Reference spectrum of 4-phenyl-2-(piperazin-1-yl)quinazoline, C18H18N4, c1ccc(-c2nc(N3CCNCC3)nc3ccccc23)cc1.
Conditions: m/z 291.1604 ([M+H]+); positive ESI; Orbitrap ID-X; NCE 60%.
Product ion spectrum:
51.023	2	C4H3+
53.039	4	C4H5+
70.065	22	C4H8N+
77.039	8	C6H5+
95.049	59
105.045	11
129.045	9	C8H5N2+
143.060	19
144.055	4	C8H6N3+
170.071	6	C10H8N3+
205.076	61	C14H9N2+
206.096	20
207.092	19	C14H11N2+
221.107	18
222.103	15	C14H12N3+
234.103	3	C15H12N3+
246.103	4	C16H12N3+
248.118	100	C16H14N3+
274.134	2	C18H16N3+
